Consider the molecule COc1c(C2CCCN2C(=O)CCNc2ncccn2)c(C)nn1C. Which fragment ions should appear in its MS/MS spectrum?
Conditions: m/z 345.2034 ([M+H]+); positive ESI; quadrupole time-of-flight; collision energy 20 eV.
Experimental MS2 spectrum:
345.203 48 C17H25N6O2+
150.067 999 C7H8N3O+
127.087 67 C6H11N2O+
108.056 84 C5H6N3+
CCS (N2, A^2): 181.3
